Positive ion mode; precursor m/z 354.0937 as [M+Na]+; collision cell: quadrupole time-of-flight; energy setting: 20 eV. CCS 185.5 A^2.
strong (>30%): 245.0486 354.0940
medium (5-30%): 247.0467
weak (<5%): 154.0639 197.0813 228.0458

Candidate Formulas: C18H18FNO2S (+0.8 ppm), C12H24Cl2FN3S (-2.2 ppm), C10H23ClN3O5P (-5.8 ppm), C18H13N5O2 (-7.4 ppm); 61 CHNOPSFCl formulas within 10 ppm
Formula: C18H18FNO2S
Fragments: 245.0486 C11H12NNaO2S+
Name: 2-[(4-fluorophenyl)methanesulfinyl]-1-(1,2,3,4-tetrahydroisoquinolin-2-yl)ethan-1-one
Smiles: O=C(CS(=O)Cc1ccc(F)cc1)N1CCc2ccccc2C1
